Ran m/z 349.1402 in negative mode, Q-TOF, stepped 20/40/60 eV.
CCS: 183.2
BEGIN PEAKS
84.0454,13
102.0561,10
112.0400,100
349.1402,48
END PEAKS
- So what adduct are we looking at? [M-H]-
- Possible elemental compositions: C17H22N2O6 (-0.9 ppm), C8H21F3N8O2S (+4.1 ppm), C11H20F2N8OS (+7.4 ppm), C12H24Cl2N8 (-7.5 ppm), C16H31O2PS2 (-8.1 ppm); 71 CHNOPSFCl formulas within 10 ppm
- Identify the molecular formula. C17H22N2O6
- Functional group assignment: carboxylic acid; amide; lactam; methoxy; benzene ring
- In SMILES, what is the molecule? COc1cc(OC)cc(N2CC(C(=O)N(C)CCC(=O)O)CC2=O)c1
- Which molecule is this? 3-{1-[1-(3,5-dimethoxyphenyl)-5-oxopyrrolidin-3-yl]-N-methylformamido}propanoic acid
